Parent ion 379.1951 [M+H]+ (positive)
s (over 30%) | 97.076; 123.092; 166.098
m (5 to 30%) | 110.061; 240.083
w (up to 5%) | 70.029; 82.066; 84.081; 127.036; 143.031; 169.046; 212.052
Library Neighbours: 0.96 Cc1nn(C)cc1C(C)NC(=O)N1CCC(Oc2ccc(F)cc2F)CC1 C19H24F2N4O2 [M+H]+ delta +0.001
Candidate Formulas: C19H24F2N4O2 (+2.9 ppm), C12H27N8O4P (-3.9 ppm), C9H22F4N10O2 (+3.9 ppm), C10H28ClFN8O4 (-7.4 ppm), C15H27FN4O6 (-9.6 ppm); 72 CHNOPSFCl formulas within 10 ppm
Formula: C19H24F2N4O2
Rdbe: 9
Name: 4-(2,4-difluorophenoxy)-N-[1-(1,5-dimethyl-1H-pyrazol-4-yl)ethyl]piperidine-1-carboxamide
Smiles: Cc1c(C(C)NC(=O)N2CCC(Oc3ccc(F)cc3F)CC2)cnn1C
Instrument: Bruker timsTOF Pro 2
Collision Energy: 40 eV
Ccs: 193.1
